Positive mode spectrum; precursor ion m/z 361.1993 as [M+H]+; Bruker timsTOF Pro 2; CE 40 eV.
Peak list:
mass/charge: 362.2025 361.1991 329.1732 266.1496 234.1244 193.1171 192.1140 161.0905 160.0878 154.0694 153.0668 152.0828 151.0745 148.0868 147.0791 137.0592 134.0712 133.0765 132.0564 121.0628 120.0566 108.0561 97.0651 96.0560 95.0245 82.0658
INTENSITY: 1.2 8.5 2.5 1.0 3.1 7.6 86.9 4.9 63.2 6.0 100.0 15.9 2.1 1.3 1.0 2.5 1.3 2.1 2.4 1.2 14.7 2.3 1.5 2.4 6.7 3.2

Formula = C17H24N6O3
Groups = amide, methoxy, aniline nitrogen, pyrrolidine, pyrazole, pyrimidine
Smiles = COCCn1ccc(C(=O)NCC2CC(OC)CN2c2ccncn2)n1
